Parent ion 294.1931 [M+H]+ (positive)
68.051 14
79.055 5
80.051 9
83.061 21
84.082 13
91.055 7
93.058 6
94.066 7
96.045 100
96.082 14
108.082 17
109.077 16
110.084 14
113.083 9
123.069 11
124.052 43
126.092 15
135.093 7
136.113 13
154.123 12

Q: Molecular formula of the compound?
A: C14H23N5O2
Q: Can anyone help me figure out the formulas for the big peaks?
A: 126.092 C7H12NO+, 124.052 C5H6N3O+, 109.077 C6H9N2+, 108.082 C7H10N+, 96.045 C5H6NO+
Q: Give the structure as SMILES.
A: Cc1c(C(=O)NC2CCCC2N2CCC(O)C2)nnn1C
Q: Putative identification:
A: N-[(1R,2S)-2-(3-hydroxypyrrolidin-1-yl)cyclopentyl]-1,5-dimethyl-1H-1,2,3-triazole-4-carboxamide
Q: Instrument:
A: Bruker timsTOF Pro 2
Q: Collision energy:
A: 60 eV
Q: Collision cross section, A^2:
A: 171.3
